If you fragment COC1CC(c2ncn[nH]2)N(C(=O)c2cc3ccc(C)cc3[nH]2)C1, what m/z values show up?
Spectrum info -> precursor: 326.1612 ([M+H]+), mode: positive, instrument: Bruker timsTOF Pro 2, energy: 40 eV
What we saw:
{70.040, 3}; {96.056, 12}; {100.039, 3}; {100.076, 6}; {103.055, 14}; {120.056, 6}; {130.066, 22}; {137.083, 11}; {158.060, 100}; {169.109, 28}
